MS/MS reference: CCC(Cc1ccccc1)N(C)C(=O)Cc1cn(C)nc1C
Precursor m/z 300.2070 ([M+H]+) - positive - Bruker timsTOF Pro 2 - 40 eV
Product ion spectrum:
91.0544 100 C7H7+
109.0764 95 C6H9N2+
137.0716 32 C7H9N2O+
168.1140 9 C8H14N3O+
68.0496 6 C4H6N+
300.2067 4 C18H26N3O+
194.1297 3 C10H16N3O+
72.0809 3 C4H10N+
69.0573 2 C4H7N+
Collision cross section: 173.6
